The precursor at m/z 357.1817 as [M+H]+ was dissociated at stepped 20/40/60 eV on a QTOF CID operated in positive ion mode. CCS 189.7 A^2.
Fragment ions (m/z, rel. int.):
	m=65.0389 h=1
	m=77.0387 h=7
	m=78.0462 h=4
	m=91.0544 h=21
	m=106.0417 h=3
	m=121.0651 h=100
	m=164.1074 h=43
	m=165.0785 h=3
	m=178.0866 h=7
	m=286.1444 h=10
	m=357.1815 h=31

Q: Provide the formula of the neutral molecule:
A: C20H24N2O4
Q: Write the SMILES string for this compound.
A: COc1cccc(CN(C)CC(=O)Nc2ccc3c(c2)OCCCO3)c1
